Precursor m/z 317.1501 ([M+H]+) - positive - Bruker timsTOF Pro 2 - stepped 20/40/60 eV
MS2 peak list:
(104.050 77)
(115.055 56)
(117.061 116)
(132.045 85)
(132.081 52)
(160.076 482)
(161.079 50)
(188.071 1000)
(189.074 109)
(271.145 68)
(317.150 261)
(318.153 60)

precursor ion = C17H21N2O4+
fragments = 271.145 C16H19N2O2+, 188.071 C11H10NO2+, 160.076 C10H10NO+, 132.081 C9H10N+, 132.045 C8H6NO+, 115.055 C9H7+, 104.050 C7H6N+
formula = C17H20N2O4
groups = carboxylic acid; amide; lactam; benzene ring; pyrrolidine
smiles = CC1(C(=O)O)CCN(C(=O)c2cccc(N3CCCC3=O)c2)C1
